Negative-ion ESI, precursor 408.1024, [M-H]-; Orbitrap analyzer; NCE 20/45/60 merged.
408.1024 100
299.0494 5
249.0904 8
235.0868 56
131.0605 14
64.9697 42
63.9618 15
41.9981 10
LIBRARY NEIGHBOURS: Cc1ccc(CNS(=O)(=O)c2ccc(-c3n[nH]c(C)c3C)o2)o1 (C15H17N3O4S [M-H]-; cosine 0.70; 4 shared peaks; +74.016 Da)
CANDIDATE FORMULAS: C11H23ClF3N7S2 (-0.1 ppm), C21H19N3O4S (+0.1 ppm), C18H17F6NO3 (-3.9 ppm); 97 CHNOPSFCl formulas within 5 ppm
FORMULA: C21H19N3O4S
FRAGMENTS: 299.0494 C15H11N2O3S-, 235.0868 C15H11N2O-, 64.9697 HO2S-, 63.9618 O2S-
SMILES: Cc1ccc(-c2noc(-c3cccc(S(=O)(=O)NCc4ccc(C)o4)c3)n2)cc1
NAME: N-[(5-METHYLFURAN-2-YL)METHYL]-3-[3-(4-METHYLPHENYL)-1,2,4-OXADIAZOL-5-YL]BENZENE-1-SULFONAMIDE
